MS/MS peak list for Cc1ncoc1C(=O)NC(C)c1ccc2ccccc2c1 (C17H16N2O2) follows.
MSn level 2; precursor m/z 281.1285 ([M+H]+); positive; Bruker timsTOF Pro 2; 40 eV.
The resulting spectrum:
(84.0449, 100) C4H6NO+
(110.0241, 9) C5H4NO2+
(127.0508, 68) C5H7N2O2+
(129.0696, 5) C10H9+
(153.0690, 8) C12H9+
(154.0797, 4) C12H10+
(155.0858, 51) C12H11+
CCS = 178.6
